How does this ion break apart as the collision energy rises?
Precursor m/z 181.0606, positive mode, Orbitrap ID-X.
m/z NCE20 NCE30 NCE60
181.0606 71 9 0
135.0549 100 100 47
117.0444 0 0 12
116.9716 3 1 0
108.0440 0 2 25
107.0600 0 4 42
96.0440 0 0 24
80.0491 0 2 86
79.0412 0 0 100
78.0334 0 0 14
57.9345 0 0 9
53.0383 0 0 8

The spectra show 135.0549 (C7H7N2O+) as the strongest signal at low energy, with 79.0412 (C5H5N+) taking its place at high energy.
adduct: [M+H]+
formula: C8H8N2O3
smiles: O=C(O)CNC(=O)c1cccnc1
name: Nicotinuric acid
